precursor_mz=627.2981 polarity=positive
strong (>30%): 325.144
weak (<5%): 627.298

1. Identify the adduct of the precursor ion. [2M+Na]+
2. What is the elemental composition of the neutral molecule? C16H19FN4O
3. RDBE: 9
4. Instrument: Bruker timsTOF Pro 2
5. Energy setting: 20/40/60 eV combined
6. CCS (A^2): 267.7
